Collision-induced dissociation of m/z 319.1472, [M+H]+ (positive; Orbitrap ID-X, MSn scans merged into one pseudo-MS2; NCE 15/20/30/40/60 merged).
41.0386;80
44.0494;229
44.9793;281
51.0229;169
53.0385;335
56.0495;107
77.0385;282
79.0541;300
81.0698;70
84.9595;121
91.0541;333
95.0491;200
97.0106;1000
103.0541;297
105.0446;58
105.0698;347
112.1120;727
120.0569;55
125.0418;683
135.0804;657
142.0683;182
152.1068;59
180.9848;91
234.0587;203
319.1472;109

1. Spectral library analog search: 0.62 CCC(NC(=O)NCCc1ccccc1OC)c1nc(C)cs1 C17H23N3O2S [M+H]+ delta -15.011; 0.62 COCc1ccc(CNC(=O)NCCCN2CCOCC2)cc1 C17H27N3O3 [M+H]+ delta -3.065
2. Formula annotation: C17H22N2O2S
3. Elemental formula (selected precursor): C17H23N2O2S+
4. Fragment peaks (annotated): 135.0804 C9H11O+, 125.0418 C7H9S+, 105.0698 C8H9+, 103.0541 C8H7+, 97.0106 C5H5S+, 91.0541 C7H7+, 79.0541 C6H7+, 77.0385 C6H5+
5. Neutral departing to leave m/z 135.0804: C8H12N2OS
6. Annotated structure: COc1ccc(CCNC(=O)NC(C)Cc2cccs2)cc1
